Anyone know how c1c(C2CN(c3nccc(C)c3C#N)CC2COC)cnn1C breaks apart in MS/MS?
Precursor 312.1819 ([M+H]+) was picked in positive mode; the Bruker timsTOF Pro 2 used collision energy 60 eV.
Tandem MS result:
strong (>30%): 90.0347 [C6H4N+] 92.0503 [C6H6N+] 117.0453 [C7H5N2+] 119.0612 [C7H7N2+] 146.0719 [C8H8N3+]
medium (5-30%): 77.0396 [C6H5+] 80.0502 [C5H6N+] 94.0658 [C6H8N+] 95.0611 [C5H7N2+] 102.0349 [C7H4N+] 105.0453 [C6H5N2+] 131.0609 [C8H7N2+]
